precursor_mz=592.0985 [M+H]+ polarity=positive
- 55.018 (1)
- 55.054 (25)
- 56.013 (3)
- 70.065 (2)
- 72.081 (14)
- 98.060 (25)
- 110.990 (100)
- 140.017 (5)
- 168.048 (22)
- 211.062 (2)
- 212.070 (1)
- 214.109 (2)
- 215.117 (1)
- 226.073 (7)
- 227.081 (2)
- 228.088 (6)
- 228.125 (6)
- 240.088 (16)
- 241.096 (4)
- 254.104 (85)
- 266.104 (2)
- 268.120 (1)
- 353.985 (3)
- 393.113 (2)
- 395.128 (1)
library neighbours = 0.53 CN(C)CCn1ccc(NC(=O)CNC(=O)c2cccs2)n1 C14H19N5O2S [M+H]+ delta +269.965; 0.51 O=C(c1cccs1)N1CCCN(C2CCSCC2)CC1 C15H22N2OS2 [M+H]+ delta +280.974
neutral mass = 591.0913
formula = C23H26IN7O2S
class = Benzene and substituted derivatives / N-phenylureas
smiles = c1(Nc2cccc(NC(=O)N3CCCC3)c2)ncc(I)c(NCCCNC(=O)c2cccs2)n1
instrument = Orbitrap ID-X
collision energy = 60% (normalized)
